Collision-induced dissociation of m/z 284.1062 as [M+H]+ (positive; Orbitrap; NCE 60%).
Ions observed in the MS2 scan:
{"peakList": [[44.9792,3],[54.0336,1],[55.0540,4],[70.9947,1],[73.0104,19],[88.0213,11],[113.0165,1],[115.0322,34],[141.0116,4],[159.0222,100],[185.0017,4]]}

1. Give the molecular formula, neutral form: C12H17N3O3S
2. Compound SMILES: n1c(NC(=O)NCC2CC2)sc(C(=O)OCC)c1C
